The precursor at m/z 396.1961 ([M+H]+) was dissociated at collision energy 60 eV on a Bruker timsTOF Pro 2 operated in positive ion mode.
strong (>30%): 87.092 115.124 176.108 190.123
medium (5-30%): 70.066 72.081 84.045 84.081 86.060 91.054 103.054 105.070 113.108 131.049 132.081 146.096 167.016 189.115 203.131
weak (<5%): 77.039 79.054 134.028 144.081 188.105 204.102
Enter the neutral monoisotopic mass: 395.1879. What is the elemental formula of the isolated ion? C19H30N3O4S+. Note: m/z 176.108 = C11H14NO+. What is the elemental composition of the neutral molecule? C19H29N3O4S. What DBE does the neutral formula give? 7. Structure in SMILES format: c1cc(CCC(=O)N2CCCN(C)CC2)ccc1S(=O)(=O)N1CCOCC1.
